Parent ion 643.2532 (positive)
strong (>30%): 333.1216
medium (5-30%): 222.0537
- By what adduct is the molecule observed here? [2M+Na]+
- Provide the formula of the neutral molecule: C18H18N2O3
- Assign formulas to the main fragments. 333.1216 C18H18N2NaO3+, 222.0537 C12H9NNaO2+
- Can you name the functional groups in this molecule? carboxylic acid, amide, benzene ring, pyridine
- Write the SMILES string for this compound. N(C(=O)c1cccc(-c2ccccc2)n1)C1CCCC1C(=O)O
- Instrument: Bruker timsTOF Pro 2
- CE: 40 eV
- CCS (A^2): 251.4
